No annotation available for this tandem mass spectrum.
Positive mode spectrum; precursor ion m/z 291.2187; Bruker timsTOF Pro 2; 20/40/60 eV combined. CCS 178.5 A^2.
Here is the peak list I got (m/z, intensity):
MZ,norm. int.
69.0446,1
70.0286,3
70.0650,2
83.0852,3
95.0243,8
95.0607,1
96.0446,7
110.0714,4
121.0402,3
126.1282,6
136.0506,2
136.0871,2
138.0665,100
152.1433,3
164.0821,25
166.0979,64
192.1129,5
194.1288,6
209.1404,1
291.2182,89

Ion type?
[M+H]+
So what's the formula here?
C16H26N4O
Molecular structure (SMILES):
CCOc1ccnc(N2CCN(CC3CCCC3)CC2)n1
Which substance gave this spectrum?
2-[4-(cyclopentylmethyl)piperazin-1-yl]-4-ethoxypyrimidine
